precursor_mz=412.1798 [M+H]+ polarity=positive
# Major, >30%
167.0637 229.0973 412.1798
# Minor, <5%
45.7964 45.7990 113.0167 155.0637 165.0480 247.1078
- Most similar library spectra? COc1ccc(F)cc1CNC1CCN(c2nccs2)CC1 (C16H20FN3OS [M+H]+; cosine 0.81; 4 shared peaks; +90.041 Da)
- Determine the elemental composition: C21H25N5O2S
- Structural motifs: amide, benzene ring, piperidine, pyrazole, thiazole
- Annotated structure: CCCOc1cn(-c2ccccc2)nc1C(=O)NC1CCN(c2nccs2)CC1
- Which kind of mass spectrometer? Orbitrap ID-X
- Energy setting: 20% (normalized)
